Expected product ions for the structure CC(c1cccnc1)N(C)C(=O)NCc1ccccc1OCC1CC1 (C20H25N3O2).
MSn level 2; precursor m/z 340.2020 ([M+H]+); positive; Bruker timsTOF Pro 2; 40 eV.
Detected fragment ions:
80.0494 [14]
91.0542 [13]
106.0653 [100]
107.0491 [20]
108.0809 [29]
119.0493 [12]
133.0654 [14]
180.1136 [12]
Collision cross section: 178.9
